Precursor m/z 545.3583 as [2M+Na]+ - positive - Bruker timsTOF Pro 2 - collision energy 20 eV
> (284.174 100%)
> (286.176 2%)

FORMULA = C15H23N3O
PRECURSOR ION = C30H46N6NaO2+
FRAGMENTS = 284.174 C15H23N3NaO+
RDBE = 6
